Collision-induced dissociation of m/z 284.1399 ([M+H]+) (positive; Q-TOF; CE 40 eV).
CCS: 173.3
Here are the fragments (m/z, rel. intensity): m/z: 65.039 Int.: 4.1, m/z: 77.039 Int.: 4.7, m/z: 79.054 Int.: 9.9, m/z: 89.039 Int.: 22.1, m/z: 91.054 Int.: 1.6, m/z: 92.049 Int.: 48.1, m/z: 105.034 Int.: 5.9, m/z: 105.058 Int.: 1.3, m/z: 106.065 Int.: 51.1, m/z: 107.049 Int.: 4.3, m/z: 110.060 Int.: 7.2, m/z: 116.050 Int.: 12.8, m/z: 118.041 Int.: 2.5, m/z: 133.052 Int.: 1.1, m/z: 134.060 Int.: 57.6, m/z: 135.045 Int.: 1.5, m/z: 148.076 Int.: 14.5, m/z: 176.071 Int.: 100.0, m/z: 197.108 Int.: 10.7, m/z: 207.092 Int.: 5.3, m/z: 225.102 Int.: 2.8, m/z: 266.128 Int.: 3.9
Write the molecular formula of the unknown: C16H17N3O2
Q: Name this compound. 4-(acetamidomethyl)-N-(5-methylpyridin-2-yl)benzamide
Q: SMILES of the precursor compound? CC(=O)NCc1ccc(C(=O)Nc2ccc(C)cn2)cc1
